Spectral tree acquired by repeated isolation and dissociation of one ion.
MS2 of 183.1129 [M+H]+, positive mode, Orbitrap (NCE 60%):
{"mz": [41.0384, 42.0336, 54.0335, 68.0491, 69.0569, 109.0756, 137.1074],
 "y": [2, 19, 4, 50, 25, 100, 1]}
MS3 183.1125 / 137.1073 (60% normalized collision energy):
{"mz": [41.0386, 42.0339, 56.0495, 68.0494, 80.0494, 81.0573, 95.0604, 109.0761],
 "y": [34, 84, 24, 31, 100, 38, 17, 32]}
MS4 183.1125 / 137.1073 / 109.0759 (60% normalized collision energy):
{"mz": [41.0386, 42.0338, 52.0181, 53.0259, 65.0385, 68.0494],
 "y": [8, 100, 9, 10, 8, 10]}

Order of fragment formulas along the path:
C9H15N2O2+, minus CH2O2 gives C8H13N2+, minus C2H4 gives C6H9N2+
1. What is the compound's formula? C9H14N2O2
2. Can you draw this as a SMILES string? Cc1n[nH]c(C)c1CC(C)C(=O)O
3. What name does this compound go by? 3-(3,5-dimethyl-1H-pyrazol-4-yl)-2-methylpropanoic acid
